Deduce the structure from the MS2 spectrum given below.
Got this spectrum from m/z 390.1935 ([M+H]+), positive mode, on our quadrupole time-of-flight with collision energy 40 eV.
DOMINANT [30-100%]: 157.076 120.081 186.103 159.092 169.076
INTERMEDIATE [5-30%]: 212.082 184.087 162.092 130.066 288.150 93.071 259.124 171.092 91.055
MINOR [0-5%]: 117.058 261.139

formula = C22H23N5O2
smiles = c1cccc(-n2ncc3c2CN(C(=O)NCc2ccc(CNC(C)=O)cc2)C3)c1
